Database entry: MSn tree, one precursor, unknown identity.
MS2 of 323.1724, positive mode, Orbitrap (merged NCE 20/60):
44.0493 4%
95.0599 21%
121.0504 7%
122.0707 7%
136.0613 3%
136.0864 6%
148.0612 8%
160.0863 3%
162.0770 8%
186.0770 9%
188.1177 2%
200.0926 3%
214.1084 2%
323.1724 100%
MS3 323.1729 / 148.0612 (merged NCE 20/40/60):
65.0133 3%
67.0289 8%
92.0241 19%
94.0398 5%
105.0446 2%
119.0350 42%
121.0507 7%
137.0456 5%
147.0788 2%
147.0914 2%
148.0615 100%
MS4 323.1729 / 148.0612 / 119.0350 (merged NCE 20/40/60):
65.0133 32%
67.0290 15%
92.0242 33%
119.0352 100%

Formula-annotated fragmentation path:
C16H19N8+, minus C10H13N3 gives C6H6N5+, minus CH3N gives C5H3N4+
adduct	[M+H]+
formula	C16H18N8
smiles	Cc1cc(N2CC3CN(c4ncnc5nc[nH]c45)CC3C2)ncn1
